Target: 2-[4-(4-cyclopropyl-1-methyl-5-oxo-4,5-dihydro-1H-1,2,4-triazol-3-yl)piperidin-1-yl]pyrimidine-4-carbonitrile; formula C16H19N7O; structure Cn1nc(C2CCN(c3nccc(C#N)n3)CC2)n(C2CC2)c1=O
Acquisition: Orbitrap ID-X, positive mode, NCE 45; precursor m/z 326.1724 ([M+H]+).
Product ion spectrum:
131.0350|10 = C6H3N4+
133.0509|24 = C6H5N4+
138.0661|19 = C6H8N3O+
149.0457|9
152.0811|9
159.0665|100 = C8H7N4+
180.1125|7 = C9H14N3O+
185.0823|46 = C10H9N4+
187.0982|9 = C10H11N4+
